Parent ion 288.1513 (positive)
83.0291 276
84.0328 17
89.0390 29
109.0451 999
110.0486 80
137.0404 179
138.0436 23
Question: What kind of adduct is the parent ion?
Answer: [M+H]+
Question: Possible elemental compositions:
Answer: C16H18FN3O (+2.2 ppm), C19H17N3 (+6.2 ppm), C11H24F2NO3P (-7.5 ppm); 17 CHNOPSFCl formulas within 10 ppm
Question: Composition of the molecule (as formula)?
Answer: C16H18FN3O
Question: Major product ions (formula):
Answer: 137.0404 C8H6FO+; 109.0451 C7H6F+
Question: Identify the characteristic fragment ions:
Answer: 109.0451 = fluorobenzyl
Question: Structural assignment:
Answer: Cc1ccc(C(=O)N2CCCC(c3ccn[nH]3)C2)cc1F
Question: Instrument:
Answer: Bruker timsTOF Pro 2
Question: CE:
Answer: 60 eV
Question: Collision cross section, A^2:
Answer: 165.1
